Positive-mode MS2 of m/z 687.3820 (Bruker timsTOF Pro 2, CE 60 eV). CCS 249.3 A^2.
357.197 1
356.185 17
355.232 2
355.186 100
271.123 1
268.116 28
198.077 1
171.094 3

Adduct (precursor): [2M+Na]+. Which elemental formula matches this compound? C16H24N6O2. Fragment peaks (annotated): 355.186 C16H24N6NaO2+.
